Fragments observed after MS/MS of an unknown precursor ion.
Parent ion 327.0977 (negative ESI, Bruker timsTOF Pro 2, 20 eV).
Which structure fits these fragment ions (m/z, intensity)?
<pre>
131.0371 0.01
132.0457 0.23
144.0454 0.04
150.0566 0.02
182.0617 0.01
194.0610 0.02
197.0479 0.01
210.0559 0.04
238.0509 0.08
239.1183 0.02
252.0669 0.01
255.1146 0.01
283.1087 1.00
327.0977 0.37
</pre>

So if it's [M-H]-, the molecule itself is 327.0977 + 1.0073 = 328.1050 Da.
Formula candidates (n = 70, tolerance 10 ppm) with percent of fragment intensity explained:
C11H17N6O4P +0.3 ppm, 100%
C12H17ClN6O3 -0.3 ppm, 98%
C10H13FN8O4 +1.8 ppm, 100%
C17H16N2O5 -2.9 ppm, 100%
Equal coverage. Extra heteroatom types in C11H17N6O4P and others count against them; C17H16N2O5 stands (-2.9 ppm, RDBE 11).
Subformula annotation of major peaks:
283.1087 C16H15N2O3-, loss of carbon dioxide (CO2)
238.0509 C14H8NO3-, loss of C3H7NO2
210.0559 C13H8NO2-, loss of C4H7NO3
144.0454 C9H6NO-, loss of C8H9NO4
132.0457 C8H6NO-, loss of C9H9NO4
Candidate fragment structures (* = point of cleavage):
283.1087 *CN(C)C(=O)c1occc1CN1C(=O)Cc2ccccc21
238.0509 *C(=O)c1occc1CN1C(=O)Cc2ccccc21
210.0559 *c1occc1CN1C(=O)Cc2ccccc21
144.0454 *CN1C(=O)Cc2ccccc21
Confirmed: CN(CC(=O)O)C(=O)c1occc1CN1C(=O)Cc2ccccc21 (C17H16N2O5).
